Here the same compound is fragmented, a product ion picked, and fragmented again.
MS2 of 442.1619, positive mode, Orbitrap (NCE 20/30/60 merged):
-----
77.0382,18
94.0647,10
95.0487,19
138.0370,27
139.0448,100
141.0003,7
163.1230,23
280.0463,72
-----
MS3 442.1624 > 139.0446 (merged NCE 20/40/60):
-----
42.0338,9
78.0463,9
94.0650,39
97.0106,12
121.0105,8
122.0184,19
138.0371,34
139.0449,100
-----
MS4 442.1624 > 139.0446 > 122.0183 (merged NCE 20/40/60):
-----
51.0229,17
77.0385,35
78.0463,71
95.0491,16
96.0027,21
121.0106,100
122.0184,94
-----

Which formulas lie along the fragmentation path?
C23H28N3O2S2+ -(C16H19N2O2S)-> C7H9NS+ -(H3N)-> C7H6S+
adduct	[M+H]+
formula	C23H27N3O2S2
smiles	CC(NS(=O)(=O)c1ccccc1)C(c1cccs1)N1CCN(c2ccccc2)CC1
